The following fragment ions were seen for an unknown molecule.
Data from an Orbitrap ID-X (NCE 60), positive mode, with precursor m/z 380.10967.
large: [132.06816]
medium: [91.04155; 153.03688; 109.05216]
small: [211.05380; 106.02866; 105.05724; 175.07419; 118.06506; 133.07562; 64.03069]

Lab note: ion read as [M+H]+, so M = 380.10967 - 1.0073 = 379.1024 Da.
67 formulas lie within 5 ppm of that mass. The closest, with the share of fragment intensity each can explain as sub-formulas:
C17H21N3O3S2 -0.1 ppm, 100%
C15H15F2N7OS -0.8 ppm, 100%
C17H13N7O4 -1.3 ppm, 100%
Fragments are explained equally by C17H21N3O3S2 and C17H13N7O4; identified formula C17H21N3O3S2 (-0.1 ppm, RDBE 9).
Reading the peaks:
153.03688 C8H9OS+, loss of C9H13N3O2S
132.06816 C8H8N2+, loss of C9H14NO3S2
91.04155 C6H5N+, loss of C11H17N2O3S2
Solution: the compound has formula C17H21N3O3S2 and SMILES CCCc1cc(C(=O)NN=C(C)c2ccc(NS(C)(=O)=O)cc2)cs1.
Stereoisomers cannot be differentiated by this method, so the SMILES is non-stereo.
